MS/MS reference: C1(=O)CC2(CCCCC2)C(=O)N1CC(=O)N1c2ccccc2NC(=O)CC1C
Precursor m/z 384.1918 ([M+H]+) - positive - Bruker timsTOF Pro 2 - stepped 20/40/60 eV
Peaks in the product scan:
| m/z | rel. int. | ion |
|---|---|---|
| 95.0861 | 37 | C7H11+ |
| 109.1015 | 22 | C8H13+ |
| 131.0611 | 17 | C8H7N2+ |
| 152.1080 | 41 | C9H14NO+ |
| 158.0712 | 17 | C9H8N3+ |
| 180.1025 | 58 | C10H14NO2+ |
| 298.1557 | 100 | C17H20N3O2+ |
| 384.1922 | 90 | C21H26N3O4+ |
